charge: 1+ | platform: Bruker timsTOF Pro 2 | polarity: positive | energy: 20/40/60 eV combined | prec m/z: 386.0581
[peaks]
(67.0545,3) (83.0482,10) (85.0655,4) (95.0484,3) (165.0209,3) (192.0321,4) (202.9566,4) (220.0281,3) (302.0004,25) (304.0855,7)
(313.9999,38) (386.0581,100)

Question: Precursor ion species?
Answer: [M+H]+
Question: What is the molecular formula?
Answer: C15H16ClN3O5S
Question: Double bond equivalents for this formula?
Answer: 9
Question: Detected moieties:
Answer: carboxylic acid, sulfonamide, benzene ring, pyrazole, aryl chloride
Question: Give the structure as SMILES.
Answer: O=C(O)c1ccc(S(=O)(=O)Nc2ccn(C3CCOCC3)n2)cc1Cl
